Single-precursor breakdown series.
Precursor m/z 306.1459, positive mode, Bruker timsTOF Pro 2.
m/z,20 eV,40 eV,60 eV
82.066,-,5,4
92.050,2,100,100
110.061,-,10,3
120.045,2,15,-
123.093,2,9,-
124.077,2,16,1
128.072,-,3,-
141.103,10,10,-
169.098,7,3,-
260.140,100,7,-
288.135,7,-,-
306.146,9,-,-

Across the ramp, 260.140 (C14H18N3O2+) is the base peak at the low end and 92.050 (C6H6N+) at the high end.
adduct	[M+H]+
formula	C15H19N3O4
smiles	CNC(=O)C1CCC(C(=O)O)N(C(=O)c2ncccc2C)C1
